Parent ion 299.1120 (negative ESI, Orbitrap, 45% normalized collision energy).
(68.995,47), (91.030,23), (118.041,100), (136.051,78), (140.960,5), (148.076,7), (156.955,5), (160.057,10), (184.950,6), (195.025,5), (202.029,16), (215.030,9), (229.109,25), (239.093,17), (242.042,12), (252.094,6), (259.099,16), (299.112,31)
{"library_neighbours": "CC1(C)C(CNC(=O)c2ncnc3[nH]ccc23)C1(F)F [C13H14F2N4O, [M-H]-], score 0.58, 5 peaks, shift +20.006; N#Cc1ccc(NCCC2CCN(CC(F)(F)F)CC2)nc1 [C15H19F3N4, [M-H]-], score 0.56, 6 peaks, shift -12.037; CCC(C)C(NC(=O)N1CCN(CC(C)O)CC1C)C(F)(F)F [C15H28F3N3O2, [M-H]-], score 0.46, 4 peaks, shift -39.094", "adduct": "[M-H]-", "neutral_mass": "300.1198", "candidate_formulas": "C13H15F3N4O (-1.7 ppm), C10H16N6O5 (+3.5 ppm), C15H19ClF2N2 (-4.0 ppm), C8H18F2N6O2S (+4.2 ppm); 18 CHNOPSFCl formulas within 5 ppm", "formula": "C13H15F3N4O", "fragments": "259.099 C13H12FN4O-, 252.094 C12H12F2N3O-, 242.042 C9H5F3N4O-, 239.093 C13H11N4O-, 229.109 C12H13N4O-, 202.029 C9H3FN4O-, 118.041 C6H4N3-, 68.995 CF3-", "smiles": "O=C(NC(C(C)(C)C)C(F)(F)F)c1ccnc2[nH]ncc12"}
